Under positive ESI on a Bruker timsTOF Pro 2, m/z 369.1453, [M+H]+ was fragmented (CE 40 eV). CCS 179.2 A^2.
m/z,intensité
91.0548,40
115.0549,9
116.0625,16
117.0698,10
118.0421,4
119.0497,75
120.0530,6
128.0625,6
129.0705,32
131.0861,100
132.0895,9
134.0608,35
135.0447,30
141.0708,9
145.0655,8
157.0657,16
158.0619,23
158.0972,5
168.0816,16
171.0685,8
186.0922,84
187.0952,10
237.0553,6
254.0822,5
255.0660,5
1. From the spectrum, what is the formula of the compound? C20H20N2O5
2. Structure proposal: O(Cc1cccc(C(=O)N(CC(=O)O)C2CC2)c1)c1ccccc1C(N)=O
